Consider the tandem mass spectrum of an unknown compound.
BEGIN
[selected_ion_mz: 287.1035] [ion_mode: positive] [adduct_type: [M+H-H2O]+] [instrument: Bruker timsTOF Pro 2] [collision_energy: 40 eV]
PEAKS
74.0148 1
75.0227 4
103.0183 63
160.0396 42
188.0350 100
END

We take [M+H-H2O]+, so the intact neutral weighs 287.1035 + 17.0033 = 304.1068 Da.
49 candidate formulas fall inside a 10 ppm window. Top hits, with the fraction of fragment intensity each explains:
C15H16N2O5 +2.8 ppm, 100%
C13H13FN6O2 -5.3 ppm, 100%
C9H17N6O4P +6.2 ppm, 100%
Tied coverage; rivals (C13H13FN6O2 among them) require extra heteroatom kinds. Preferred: C15H16N2O5, +2.8 ppm, RDBE 9.
Fragment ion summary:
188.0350 C10H6NO3+, loss of C5H9NO
160.0396 C9H6NO2+, loss of C6H9NO2
103.0183 C7H3O+, loss of C8H12N2O3
75.0227 C6H3+, loss of C9H12N2O4
Compound: 2,2-dimethyl-3-[(2-methyl-1,3-dioxo-2,3-dihydro-1H-isoindol-5-yl)formamido]propanoic acid. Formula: C15H16N2O5. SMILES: CN1C(=O)c2ccc(C(=O)NCC(C)(C)C(=O)O)cc2C1=O.
Be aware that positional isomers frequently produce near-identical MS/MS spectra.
